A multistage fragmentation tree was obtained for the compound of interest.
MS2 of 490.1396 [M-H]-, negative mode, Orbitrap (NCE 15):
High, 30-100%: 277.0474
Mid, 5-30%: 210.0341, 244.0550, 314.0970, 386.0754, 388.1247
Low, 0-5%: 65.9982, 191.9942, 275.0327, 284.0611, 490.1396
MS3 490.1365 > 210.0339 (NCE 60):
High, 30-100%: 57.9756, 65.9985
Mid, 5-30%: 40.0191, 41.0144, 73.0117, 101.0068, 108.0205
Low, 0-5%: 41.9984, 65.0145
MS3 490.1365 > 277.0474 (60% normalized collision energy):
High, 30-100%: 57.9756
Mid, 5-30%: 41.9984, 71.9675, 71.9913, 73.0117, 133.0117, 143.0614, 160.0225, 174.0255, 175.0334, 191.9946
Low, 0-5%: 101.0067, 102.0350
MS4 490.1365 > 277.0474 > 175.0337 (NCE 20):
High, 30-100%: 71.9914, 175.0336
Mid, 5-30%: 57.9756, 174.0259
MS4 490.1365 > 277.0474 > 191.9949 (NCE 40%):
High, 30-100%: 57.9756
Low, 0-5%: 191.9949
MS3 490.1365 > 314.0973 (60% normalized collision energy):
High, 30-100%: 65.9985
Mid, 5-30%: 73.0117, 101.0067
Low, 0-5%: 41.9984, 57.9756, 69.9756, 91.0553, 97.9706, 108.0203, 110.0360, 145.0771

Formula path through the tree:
C25H24N5O2S2- -(C17H16N2S)-> C8H8N3O2S-
C25H24N5O2S2- -(C12H11N3O)-> C13H13N2OS2- -(C4H6OS)-> C9H7N2S-
Give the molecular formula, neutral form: C25H25N5O2S2. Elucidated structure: CCC(Sc1nc(=O)cc(N)n1CCc1ccccc1)C(=O)Nc1nc(-c2ccccc2)cs1.
